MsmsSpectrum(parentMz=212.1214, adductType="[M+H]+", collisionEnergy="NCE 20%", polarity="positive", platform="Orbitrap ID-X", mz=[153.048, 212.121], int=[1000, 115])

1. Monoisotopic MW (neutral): 211.1143
2. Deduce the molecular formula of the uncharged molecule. C10H17N3S
3. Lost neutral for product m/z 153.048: C3H9N
4. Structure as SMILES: CCCNC1CCc2nc(N)sc2C1
